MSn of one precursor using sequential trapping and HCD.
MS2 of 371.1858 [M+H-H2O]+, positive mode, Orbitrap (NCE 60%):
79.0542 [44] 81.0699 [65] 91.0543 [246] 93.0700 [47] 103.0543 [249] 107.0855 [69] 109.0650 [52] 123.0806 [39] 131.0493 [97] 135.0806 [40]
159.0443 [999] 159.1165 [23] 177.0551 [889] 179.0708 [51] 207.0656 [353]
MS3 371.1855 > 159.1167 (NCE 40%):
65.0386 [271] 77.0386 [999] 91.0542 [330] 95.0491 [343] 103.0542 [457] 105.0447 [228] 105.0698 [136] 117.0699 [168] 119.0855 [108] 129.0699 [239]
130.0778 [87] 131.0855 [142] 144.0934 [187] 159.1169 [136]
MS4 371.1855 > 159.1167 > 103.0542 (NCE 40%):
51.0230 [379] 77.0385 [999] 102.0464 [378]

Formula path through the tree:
C22H27O5+ -(C10H12O5)-> C12H15+ -(C4H8)-> C8H7+
formula: C22H28O6
smiles: COc1c(C)c2c(c(O)c1CC=C(C)CCC=C(C)CCC(=O)O)C(=O)OC2
name: Mycophenolic acid IV
